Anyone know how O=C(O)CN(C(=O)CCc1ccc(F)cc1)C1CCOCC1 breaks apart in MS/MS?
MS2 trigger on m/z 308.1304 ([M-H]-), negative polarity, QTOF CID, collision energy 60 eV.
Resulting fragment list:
158.0819:100%,
149.0398:17%,
95.0301:16%,
121.0444:11%,
74.0233:9%,
133.0439:7%,
109.0458:6%
